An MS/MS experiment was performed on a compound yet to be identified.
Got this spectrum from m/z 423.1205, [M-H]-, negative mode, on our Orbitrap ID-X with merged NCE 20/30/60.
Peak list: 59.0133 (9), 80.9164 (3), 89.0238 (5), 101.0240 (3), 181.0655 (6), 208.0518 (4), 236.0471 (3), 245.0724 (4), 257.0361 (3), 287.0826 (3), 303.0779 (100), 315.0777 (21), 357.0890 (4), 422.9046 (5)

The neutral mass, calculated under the [M-H]- assumption, is 423.1205 + 1.0073 = 424.1278 Da.
Mass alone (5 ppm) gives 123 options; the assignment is C21H25ClO7, error -2.6 ppm, RDBE 9.
Interpretation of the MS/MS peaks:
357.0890 C20H18ClO4-, loss of CH6O3
315.0777 C18H16ClO3-, loss of C3H8O4
303.0779 C17H16ClO3-, loss of C4H8O4
245.0724 C15H14ClO-, loss of C6H10O6
236.0471 C15H8O3-, loss of C6H16ClO4
181.0655 C13H9O-, loss of C8H15ClO6
89.0238 C3H5O3-, loss of C18H19ClO4
59.0133 C2H3O2-, loss of C19H21ClO5; acetate or sugar cross-ring ion
Structural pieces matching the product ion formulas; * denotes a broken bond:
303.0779 *C(O)C(*)(O)c1ccc(Cl)c(Cc2ccc(OCC)cc2)c1
245.0724 *c1ccc(Cl)c(Cc2ccc(OCC)cc2)c1
Pretty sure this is Dapagliflozin impurity, C21H25ClO7, SMILES CCOc1ccc(Cc2cc(C3(O)OC(CO)C(O)C(O)C3O)ccc2Cl)cc1.
